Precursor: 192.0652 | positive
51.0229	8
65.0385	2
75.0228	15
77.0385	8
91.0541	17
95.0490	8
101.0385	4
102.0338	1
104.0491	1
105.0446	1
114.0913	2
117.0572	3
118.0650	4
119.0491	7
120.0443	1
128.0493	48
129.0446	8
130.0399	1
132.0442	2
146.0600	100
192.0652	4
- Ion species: [M+H]+
- Neutral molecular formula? C10H9NO3
- What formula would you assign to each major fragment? 146.0600 C9H8NO+; 128.0493 C9H6N+; 91.0541 C7H7+
- Precursor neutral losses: CH2O2 (formic acid (or H2O + CO)) to 146.0600
- Which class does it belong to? Quinolines and derivatives
- What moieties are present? carboxylic acid; lactam; benzene ring
- Which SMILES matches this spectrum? C1C(=O)Nc2ccccc2C1C(=O)O
- Which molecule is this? 2-oxo-1,2,3,4-tetrahydroquinoline-4-carboxylic acid
- Instrument: Orbitrap ID-X, MSn scans merged into one pseudo-MS2
- CE: stepped or merged NCE 20/30/40/60
